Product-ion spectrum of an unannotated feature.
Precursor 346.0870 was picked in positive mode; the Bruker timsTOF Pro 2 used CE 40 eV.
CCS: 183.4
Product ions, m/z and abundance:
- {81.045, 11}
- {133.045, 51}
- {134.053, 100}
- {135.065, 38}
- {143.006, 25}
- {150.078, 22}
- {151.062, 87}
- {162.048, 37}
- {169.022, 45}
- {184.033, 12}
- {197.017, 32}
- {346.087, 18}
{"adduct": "[M+H]+", "neutral_mass": "345.0793", "precursor_ion": "C16H14ClFN5O+", "fragments": "169.022 C9H7ClF+; 150.078 C6H8N5+; 143.006 C7H5ClF+; 134.053 C9H7F+; 133.045 C9H6F+", "formula": "C16H13ClFN5O", "rdbe": "12", "groups": "aniline nitrogen, benzene ring, pyrimidine, aryl fluoride, aryl chloride", "smiles": "CNc1cc(-c2noc(C3CC3c3c(F)cccc3Cl)n2)ncn1"}
